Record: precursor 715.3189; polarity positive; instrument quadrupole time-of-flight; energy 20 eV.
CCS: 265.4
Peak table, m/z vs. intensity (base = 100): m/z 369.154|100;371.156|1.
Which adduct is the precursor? [2M+Na]+
Neutral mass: 346.1641
Formula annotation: C17H22N4O4
